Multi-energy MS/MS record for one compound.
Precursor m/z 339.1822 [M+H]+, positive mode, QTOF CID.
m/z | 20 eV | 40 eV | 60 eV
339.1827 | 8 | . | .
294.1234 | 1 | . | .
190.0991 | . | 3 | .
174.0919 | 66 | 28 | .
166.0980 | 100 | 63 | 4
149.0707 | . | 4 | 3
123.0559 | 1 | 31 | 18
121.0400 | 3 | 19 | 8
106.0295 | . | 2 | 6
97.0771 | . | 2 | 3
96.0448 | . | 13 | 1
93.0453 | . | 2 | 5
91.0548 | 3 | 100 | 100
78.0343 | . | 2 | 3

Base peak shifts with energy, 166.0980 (C8H12N3O+) first, then 91.0548 (C7H7+) at the top of the ramp.
Fragment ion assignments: 174.0919 C11H12NO+; 166.0980 C8H12N3O+; 123.0559 C6H7N2O+; 121.0400 C6H5N2O+; 96.0448 C5H6NO+; 91.0548 C7H7+
What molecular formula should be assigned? C19H22N4O2
SMILES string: O=C1CC(Nc2ccc(C(=O)N(C)C)cn2)CN1Cc1ccccc1
